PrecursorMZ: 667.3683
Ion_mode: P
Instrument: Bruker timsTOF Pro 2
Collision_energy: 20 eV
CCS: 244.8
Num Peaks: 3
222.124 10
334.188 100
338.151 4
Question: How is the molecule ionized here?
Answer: [2M+H]+
Question: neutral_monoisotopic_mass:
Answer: 333.1801
Question: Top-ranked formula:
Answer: C16H23N5O3
Question: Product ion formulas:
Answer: 334.188 C16H24N5O3+; 222.124 C11H16N3O2+
Question: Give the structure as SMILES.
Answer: CC(C)c1nc(C2CCCN2Cc2cc(=O)n(C)c(=O)n2C)no1
